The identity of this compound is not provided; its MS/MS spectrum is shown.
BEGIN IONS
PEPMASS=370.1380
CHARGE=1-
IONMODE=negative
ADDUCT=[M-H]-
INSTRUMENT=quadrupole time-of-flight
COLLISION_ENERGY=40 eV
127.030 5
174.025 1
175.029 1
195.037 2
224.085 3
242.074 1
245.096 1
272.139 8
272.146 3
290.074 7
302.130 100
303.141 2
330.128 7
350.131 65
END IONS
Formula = C17H20F3N3O3
Smiles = CC(C)(O)C1CCCN1C(=O)c1ccc2c(c1)[nH]c(=O)n2CC(F)(F)F
